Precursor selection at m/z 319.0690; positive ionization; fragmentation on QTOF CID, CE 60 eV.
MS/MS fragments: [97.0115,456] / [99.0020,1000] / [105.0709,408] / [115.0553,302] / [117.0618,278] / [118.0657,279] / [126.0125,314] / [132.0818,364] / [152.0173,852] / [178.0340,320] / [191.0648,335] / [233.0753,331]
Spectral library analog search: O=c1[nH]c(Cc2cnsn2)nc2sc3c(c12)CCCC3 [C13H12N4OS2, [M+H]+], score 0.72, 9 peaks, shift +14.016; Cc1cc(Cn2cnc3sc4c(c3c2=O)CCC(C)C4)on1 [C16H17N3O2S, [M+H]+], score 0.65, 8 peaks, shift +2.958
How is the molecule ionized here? [M+H]+
Neutral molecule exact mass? 318.0609
Candidate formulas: C14H14N4OS2 (+2.6 ppm), C10H14N4O6S (-5.3 ppm), C8H10F4N4O5 (+9.4 ppm); 83 CHNOPSFCl formulas within 10 ppm
Formula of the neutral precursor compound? C14H14N4OS2
How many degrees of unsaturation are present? 10
What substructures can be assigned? thiophene, pyrimidine
Canonical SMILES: CC1CCc2c(sc3nc(Cc4cnsn4)[nH]c(=O)c23)C1
